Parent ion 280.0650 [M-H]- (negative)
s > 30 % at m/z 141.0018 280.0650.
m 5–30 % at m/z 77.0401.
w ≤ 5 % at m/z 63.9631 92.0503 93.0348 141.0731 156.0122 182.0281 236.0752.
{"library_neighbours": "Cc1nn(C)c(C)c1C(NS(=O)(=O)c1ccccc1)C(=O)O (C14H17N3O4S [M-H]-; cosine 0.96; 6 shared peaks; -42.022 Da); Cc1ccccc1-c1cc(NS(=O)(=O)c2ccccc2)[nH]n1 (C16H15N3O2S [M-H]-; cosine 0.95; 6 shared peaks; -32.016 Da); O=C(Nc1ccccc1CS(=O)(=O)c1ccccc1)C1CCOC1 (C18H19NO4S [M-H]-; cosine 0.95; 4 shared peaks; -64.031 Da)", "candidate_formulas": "C13H15NO4S (+0.3 ppm), C8H10F3N5O3 (-4.6 ppm), C11H14F3NO2S (+9.0 ppm); 32 CHNOPSFCl formulas within 10 ppm", "formula": "C13H15NO4S", "rdbe": "7", "smiles": "O=C(O)C1C2CCC(C2)N1S(=O)(=O)c1ccccc1", "name": "2-(benzenesulfonyl)-2-azabicyclo[2.2.1]heptane-3-carboxylic acid", "instrument": "Bruker timsTOF Pro 2", "collision_energy": "stepped 20/40/60 eV", "ccs": "161.5"}
